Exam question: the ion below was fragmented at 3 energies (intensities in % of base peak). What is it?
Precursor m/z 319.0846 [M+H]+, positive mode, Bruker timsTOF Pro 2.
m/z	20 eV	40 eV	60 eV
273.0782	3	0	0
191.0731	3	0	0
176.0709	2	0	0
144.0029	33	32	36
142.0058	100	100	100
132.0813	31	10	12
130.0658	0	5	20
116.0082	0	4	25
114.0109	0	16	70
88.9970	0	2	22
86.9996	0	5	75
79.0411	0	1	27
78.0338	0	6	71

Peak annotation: 142.0058 C6H5ClNO+, 132.0813 C9H10N+, 130.0658 C9H8N+, 114.0109 C5H5ClN+, 78.0338 C5H4N+. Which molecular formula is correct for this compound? C16H15ClN2O3. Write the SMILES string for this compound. Cn1cc(Cl)cc1C(=O)N1Cc2ccccc2CC1C(=O)O. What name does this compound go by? 2-(4-chloro-1-methyl-1H-pyrrole-2-carbonyl)-1,2,3,4-tetrahydroisoquinoline-3-carboxylic acid.
